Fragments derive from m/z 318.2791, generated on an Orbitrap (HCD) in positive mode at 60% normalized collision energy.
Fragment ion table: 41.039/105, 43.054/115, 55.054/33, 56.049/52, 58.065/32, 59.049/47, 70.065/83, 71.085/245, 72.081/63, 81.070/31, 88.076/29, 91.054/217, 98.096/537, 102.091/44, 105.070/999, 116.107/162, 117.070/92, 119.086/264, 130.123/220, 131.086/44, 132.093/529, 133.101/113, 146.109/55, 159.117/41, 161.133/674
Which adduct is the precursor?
[M+H]+
Precursor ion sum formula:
C21H36NO+
Determine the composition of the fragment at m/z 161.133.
C12H17+
Can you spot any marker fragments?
91.054 = benzyl/tropylium
Formula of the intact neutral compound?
C21H35NO
State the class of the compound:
Phenylpropanes
Structure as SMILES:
CCC(C)(C)c1ccc(CC(C)CN2CC(C)OC(C)C2)cc1
What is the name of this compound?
Amorolfine
